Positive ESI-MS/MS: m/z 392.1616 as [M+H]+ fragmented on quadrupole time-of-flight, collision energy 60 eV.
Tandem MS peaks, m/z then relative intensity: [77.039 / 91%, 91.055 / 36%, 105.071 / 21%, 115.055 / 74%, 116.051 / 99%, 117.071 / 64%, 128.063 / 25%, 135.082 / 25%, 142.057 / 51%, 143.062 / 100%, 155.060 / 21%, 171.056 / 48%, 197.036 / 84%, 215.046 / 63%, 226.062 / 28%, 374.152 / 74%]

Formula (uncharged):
C22H21N3O4
Canonical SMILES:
CC1(c2ccccc2)CN(C(=O)c2cc(C(=O)O)nn2-c2ccccc2)CCO1
